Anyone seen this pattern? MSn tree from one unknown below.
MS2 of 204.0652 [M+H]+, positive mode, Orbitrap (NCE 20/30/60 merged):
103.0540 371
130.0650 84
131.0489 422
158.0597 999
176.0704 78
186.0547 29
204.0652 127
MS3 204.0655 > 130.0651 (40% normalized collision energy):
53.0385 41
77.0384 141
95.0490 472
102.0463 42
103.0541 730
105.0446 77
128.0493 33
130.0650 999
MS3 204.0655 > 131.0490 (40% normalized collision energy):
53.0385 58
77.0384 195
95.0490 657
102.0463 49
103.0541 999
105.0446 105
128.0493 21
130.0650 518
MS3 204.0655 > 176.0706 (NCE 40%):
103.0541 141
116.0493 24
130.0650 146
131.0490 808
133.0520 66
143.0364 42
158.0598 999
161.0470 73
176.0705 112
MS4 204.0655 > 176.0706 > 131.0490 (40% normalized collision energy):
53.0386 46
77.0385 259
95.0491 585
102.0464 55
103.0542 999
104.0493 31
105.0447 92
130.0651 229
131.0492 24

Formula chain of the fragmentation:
C11H10NO3+ -(C2H2O3)-> C9H8N+
C11H10NO3+ -(CO)-> C10H10NO2+ -(CH3NO)-> C9H7O+
- Molecular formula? C11H9NO3
- What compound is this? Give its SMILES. O=C(O)Cc1cc2ccccc2c(=O)[nH]1
